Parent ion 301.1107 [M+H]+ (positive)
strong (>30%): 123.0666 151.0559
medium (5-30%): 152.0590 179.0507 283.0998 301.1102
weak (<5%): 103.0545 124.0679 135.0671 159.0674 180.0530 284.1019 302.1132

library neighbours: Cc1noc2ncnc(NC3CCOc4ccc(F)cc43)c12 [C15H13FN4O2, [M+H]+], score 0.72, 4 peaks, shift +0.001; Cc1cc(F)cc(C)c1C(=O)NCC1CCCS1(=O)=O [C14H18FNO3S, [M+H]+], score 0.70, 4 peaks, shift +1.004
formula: C15H13FN4O2
precursor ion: C15H14FN4O2+
fragments: 283.0998 C15H12FN4O+, 179.0507 C10H8FO2+, 151.0559 C9H8FO+, 123.0666 C5H7N4+
groups: amide; nitrile; benzene ring; pyrazole; aryl fluoride
smiles: c1c(F)ccc2c1CC(C(=O)Nc1[nH]nc(C)c1C#N)CO2
name: N-(4-cyano-3-methyl-1H-pyrazol-5-yl)-6-fluoro-3,4-dihydro-2H-1-benzopyran-3-carboxamide
instrument: Bruker timsTOF Pro 2
collision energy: 20 eV
